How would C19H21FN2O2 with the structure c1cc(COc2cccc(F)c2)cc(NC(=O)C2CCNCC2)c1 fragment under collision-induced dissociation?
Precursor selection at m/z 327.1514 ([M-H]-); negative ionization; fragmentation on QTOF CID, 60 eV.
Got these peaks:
108.0455:7[C6H6NO-] 111.0257:100[C6H4FO-] 132.0471:5 133.0434:3 194.0611:3[C13H8NO-] 195.0636:3 216.1229:5 216.1272:7[C13H16N2O-]
CCS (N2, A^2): 196.1
